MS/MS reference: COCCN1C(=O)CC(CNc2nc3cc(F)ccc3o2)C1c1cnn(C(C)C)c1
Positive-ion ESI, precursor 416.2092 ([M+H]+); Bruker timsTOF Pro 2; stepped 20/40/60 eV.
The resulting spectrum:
[154.087, 1000] [416.210, 504] [165.046, 248] [264.171, 246] [142.087, 236] [252.171, 226] [232.145, 224] [107.061, 224] [149.108, 188] [341.140, 180] [119.061, 145] [177.103, 129] [190.098, 103] [147.056, 95] [220.145, 95] [161.108, 93]
